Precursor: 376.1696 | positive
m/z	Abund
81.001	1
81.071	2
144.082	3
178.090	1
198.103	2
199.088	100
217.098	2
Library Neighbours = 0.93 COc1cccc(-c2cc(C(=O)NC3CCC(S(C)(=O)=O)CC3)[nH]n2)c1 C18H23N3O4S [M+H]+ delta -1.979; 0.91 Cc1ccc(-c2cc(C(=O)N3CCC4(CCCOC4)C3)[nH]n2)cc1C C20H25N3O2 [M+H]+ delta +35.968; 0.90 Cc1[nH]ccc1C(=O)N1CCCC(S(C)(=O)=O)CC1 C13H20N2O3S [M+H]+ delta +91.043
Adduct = [M+H]+
Neutral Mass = 375.1617
Formula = C19H25N3O3S
Smiles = Cc1ccc(-c2cc(C(=O)NC3CCC(S(C)(=O)=O)CC3)[nH]n2)cc1C
Instrument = Bruker timsTOF Pro 2
Collision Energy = 40 eV
Ccs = 194.8
